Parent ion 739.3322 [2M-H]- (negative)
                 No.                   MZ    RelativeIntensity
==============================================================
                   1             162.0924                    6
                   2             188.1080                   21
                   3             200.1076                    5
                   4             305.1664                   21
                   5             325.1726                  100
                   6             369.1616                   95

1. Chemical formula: C21H23FN2O3
2. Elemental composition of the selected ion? C42H45F2N4O6-
3. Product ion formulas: 369.1616 C21H22FN2O3-; 325.1726 C20H22FN2O-; 305.1664 C20H21N2O-; 200.1076 C13H14NO-; 188.1080 C12H14NO-; 162.0924 C10H12NO-
4. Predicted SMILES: O=C(O)c1ccc(CNC(=O)C2CCCN(Cc3cccc(F)c3)C2)cc1
5. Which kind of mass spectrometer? Bruker timsTOF Pro 2
6. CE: 60 eV
7. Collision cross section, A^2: 269.1
